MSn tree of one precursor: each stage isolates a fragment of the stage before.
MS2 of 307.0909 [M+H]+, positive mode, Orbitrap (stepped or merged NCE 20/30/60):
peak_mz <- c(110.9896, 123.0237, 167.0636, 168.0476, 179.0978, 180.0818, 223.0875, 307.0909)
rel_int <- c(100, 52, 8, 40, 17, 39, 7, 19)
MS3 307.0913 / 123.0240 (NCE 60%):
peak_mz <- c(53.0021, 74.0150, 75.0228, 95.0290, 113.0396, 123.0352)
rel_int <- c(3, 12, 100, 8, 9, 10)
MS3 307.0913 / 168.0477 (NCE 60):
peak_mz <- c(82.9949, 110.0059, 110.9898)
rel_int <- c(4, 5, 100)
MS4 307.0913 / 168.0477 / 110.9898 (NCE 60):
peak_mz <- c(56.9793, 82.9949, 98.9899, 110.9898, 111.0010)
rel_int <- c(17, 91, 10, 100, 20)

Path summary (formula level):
C15H16FN2O2S+, minus C8H12N2OS gives C7H4FO+
C15H16FN2O2S+, minus C7H6FNO gives C8H10NOS+, minus C3H7N gives C5H3OS+
{"formula": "C15H15FN2O2S", "smiles": "O=C(NCCCNC(=O)c1ccccc1F)c1cccs1", "name": "N-(3-{[(2-fluorophenyl)carbonyl]amino}propyl)thiophene-2-carboxamide"}
